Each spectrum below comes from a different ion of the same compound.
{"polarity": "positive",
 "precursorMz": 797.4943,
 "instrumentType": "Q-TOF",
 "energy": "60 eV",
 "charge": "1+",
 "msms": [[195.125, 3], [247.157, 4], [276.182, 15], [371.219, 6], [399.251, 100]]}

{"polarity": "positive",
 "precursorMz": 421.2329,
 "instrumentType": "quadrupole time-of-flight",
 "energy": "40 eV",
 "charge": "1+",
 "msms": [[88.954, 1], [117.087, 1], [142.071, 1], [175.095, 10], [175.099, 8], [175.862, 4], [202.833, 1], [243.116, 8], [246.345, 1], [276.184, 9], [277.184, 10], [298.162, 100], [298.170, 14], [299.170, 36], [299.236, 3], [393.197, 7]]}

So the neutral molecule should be 398.2435 from 797.4943 as [2M+H]+, 398.2437 from 421.2329 as [M+Na]+.
So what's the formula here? C21H30N6O2. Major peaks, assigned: from the [2M+H]+ precursor, 399.251 C21H31N6O2+; 371.219 C19H27N6O2+; 276.182 C14H22N5O+; 247.157 C13H19N4O+; 195.125 C9H15N4O+. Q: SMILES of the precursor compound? Cc1nc(C(=O)N(C)C)nc(N2CCC(NCc3cc(C4CCC4)on3)C2)c1C.
